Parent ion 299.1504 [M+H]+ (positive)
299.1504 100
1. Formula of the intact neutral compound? C16H18N4O2
2. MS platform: Orbitrap ID-X
3. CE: NCE 20
